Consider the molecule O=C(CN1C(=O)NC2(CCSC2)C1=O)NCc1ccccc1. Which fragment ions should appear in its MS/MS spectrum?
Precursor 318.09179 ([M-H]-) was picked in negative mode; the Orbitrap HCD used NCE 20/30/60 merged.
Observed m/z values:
|mass/charge|Abundance|
|:---|:---|
|41.99816|25|
|85.01143|7|
|139.05095|3|
|168.01201|3|
|171.02281|2|
|185.03852|9|
|189.06653|8|
|272.10328|51|
|275.08521|11|
|290.06003|2|
|318.09088|100|
